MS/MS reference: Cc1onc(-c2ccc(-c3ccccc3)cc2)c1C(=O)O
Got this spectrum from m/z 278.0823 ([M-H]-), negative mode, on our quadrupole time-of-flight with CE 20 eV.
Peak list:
strong (>30%): 234.0923 82.0289
medium (5-30%): 192.0816 191.0740 179.0875
CCS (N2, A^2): 256.6
